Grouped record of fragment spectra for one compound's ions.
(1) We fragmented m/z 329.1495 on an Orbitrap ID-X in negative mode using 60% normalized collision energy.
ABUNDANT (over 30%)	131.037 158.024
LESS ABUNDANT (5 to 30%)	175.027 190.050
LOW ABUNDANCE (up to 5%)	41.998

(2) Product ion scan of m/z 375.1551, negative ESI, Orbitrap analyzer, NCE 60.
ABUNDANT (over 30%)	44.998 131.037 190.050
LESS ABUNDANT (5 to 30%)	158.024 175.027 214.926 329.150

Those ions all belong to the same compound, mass 330.1568 from 329.1495 as [M-H]-, 330.1569 from 375.1551 as [M+HCOO]-.
Formula: C18H22N2O4
Fragments: from the [M+HCOO]- precursor, 329.150 C18H21N2O4-; 190.050 C10H8NO3-; 158.024 C9H4NO2-; 131.037 C8H5NO-; 44.998 CHO2-
Smiles: COC(=O)c1cc2cc(NC(=O)CCC3CCNCC3)ccc2o1
Name: methyl 5-[3-(piperidin-4-yl)propanamido]-1-benzofuran-2-carboxylate
